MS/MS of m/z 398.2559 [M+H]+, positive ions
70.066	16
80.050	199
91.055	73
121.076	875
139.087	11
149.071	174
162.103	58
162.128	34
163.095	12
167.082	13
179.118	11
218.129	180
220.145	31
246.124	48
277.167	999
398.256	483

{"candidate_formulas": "C22H31N5O2 (+2.1 ppm), C18H39NO6S (-3.0 ppm), C22H39NOS2 (+3.3 ppm), C17H37FN3O4P (-4.9 ppm), C16H36FN5O3S (-9.2 ppm); 36 CHNOPSFCl formulas within 10 ppm", "formula": "C22H31N5O2", "smiles": "CNC(=O)CN(CC(C)N(C)Cc1ccccc1)C(=O)c1nc(C)c(C)nc1C", "instrument": "Bruker timsTOF Pro 2", "collision_energy": "stepped 20/40/60 eV", "ccs": "193.1"}
